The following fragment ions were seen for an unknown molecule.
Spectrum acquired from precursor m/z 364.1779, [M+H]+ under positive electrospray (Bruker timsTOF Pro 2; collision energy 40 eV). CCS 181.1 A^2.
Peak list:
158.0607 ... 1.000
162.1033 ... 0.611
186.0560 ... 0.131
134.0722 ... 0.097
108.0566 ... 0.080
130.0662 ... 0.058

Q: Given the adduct [M+H]+, what is the neutral mass? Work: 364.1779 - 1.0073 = 363.1706 Da.
Of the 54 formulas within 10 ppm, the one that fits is C20H21N5O2 (+3.0 ppm, RDBE 13).
Top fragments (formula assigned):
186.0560 C11H8NO2+, loss of C9H14N4
162.1033 C9H12N3+, loss of C11H10N2O2
158.0607 C10H8NO+, loss of C10H14N4O
134.0722 C7H8N3+, loss of C13H14N2O2
108.0566 C5H6N3+, loss of C15H16N2O2
This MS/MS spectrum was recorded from O=C(Cc1cc2ccccc2[nH]c1=O)NC1CCCN(c2ncccn2)C1, which has the formula C20H21N5O2.
